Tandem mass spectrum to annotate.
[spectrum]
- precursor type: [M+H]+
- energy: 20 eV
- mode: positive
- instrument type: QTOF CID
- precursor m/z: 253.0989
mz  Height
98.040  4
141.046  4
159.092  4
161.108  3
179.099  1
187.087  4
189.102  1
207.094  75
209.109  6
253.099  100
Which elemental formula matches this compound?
C12H13FN2O3
Connectivity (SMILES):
O=C(NC1(C(=O)O)CCCC1)c1ccncc1F
